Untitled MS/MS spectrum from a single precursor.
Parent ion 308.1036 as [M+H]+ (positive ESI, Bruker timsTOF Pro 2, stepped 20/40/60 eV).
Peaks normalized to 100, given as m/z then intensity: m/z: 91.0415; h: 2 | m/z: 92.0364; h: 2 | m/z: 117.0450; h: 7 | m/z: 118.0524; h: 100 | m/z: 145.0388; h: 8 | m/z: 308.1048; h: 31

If [M+H]+ is correct, the neutral compound is 308.1036 - 1.0073 = 307.0963 Da.
47 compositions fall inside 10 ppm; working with C17H13N3O3 (+2.1 ppm; RDBE 13).
The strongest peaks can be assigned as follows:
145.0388 C8H5N2O+, loss of C9H9NO2
118.0524 C7H6N2+, loss of C10H8NO3
117.0450 C7H5N2+, loss of C10H9NO3
Assign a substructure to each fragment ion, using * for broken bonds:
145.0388 *C(=O)c1ccn2ccnc2c1
118.0524 *c1ccn2ccnc2c1
117.0450 *c1ccn2ccnc2c1
What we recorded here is 2-oxo-1,2,3,4-tetrahydroquinolin-7-yl imidazo[1,2-a]pyridine-7-carboxylate, with formula C17H13N3O3 and SMILES C1(=O)CCc2ccc(OC(=O)c3ccn4ccnc4c3)cc2N1.
